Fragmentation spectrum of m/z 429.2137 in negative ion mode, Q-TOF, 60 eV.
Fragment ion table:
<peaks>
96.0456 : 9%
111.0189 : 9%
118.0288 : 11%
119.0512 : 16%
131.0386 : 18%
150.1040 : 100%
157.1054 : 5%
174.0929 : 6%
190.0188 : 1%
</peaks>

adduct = [M+HCOO]-
formula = C21H28N4O3
smiles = C(=O)(C(NC(=O)c1ccccc1OC)C(C)C)N1CCC(c2ccn[nH]2)CC1
